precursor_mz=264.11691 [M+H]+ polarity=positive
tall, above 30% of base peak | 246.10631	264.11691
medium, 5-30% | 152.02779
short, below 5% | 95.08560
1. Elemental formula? C13H17N3OS
2. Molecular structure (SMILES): OC1(CNc2ncnc3sccc23)CCCCC1
3. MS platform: Orbitrap ID-X
4. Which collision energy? 20% (normalized)
